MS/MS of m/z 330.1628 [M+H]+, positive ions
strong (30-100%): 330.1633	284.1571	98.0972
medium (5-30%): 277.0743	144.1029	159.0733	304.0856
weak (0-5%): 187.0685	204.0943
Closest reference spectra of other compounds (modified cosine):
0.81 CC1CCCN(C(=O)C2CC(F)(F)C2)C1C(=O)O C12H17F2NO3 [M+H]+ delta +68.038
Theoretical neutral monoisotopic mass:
329.1551
Which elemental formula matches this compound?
C15H21F2N3O3
Inferred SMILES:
Cc1nn(C(F)F)c(C)c1CC(=O)NC1(C(=O)O)CCCCC1
Which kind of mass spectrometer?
Bruker timsTOF Pro 2
Energy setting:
20 eV
CCS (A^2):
177.2
